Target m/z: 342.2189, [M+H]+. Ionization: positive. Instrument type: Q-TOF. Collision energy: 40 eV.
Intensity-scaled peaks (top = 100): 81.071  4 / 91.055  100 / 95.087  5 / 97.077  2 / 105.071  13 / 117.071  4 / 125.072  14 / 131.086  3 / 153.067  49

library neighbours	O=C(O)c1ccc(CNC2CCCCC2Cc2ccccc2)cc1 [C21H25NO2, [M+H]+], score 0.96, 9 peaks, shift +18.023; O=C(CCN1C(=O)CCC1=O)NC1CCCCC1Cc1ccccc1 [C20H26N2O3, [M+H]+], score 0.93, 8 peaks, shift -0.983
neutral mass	341.2103
formula	C20H27N3O2
precursor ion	C20H28N3O2+
fragments	153.067 C7H9N2O2+; 125.072 C6H9N2O+; 105.071 C8H9+; 95.087 C7H11+; 91.055 C7H7+
diagnostic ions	91.055 = benzyl/tropylium
name	N-(1-cyclopentyl-2-phenylethyl)-4-(3-methyl-1,2,4-oxadiazol-5-yl)butanamide
smiles	Cc1noc(CCCC(=O)NC(Cc2ccccc2)C2CCCC2)n1
